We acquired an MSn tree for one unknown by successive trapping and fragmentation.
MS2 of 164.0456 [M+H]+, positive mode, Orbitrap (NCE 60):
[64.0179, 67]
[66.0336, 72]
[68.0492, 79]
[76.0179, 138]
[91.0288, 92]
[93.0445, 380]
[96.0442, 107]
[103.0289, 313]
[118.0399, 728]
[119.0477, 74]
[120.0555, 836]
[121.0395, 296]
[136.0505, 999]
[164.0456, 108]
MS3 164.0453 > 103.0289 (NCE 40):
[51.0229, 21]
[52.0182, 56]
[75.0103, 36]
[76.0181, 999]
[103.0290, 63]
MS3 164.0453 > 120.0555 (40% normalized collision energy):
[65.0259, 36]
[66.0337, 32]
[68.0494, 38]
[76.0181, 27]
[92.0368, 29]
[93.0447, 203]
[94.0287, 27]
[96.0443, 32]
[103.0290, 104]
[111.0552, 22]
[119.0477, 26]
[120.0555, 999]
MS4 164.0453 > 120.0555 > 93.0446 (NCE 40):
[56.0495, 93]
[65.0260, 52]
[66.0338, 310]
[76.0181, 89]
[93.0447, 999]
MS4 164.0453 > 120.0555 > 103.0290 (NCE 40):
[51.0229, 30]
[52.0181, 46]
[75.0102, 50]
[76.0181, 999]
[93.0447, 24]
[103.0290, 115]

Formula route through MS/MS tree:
C7H6N3O2+ -(CH3NO2)-> C6H3N2+
C7H6N3O2+ -(CO2)-> C6H6N3+ -(CHN)-> C5H5N2+
C7H6N3O2+ -(CO2)-> C6H6N3+ -(H3N)-> C6H3N2+
formula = C7H5N3O2
smiles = O=C(O)c1cnc2nc[nH]c2c1
name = 3H-IMIDAZO[4,5-B]PYRIDINE-6-CARBOXYLIC ACID
